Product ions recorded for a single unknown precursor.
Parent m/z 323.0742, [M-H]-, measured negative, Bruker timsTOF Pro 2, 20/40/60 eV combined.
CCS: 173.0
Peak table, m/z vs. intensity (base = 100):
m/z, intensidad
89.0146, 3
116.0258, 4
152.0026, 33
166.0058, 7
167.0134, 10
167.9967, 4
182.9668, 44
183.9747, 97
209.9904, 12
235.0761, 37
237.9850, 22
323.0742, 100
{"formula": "C14H17ClN4OS", "smiles": "C1CCCC1NC(=O)C(C)Sc1nc2ncc(Cl)cc2[nH]1", "name": "2-({6-chloro-1H-imidazo[4,5-b]pyridin-2-yl}sulfanyl)-N-cyclopentylpropanamide"}
